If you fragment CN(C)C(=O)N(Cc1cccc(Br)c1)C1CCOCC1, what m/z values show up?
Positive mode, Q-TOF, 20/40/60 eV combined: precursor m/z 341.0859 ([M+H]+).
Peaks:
strong (>30%): 168.965 [C7H6Br+] 257.029 [C10H14BrN2O+]
medium (5-30%): 72.045 [C3H6NO+] 89.039 [C7H5+] 90.047 [C7H6+] 214.023 [C9H13BrN+] 341.086 [C15H22BrN2O2+]
weak (<5%): 171.113 [C8H15N2O2+]
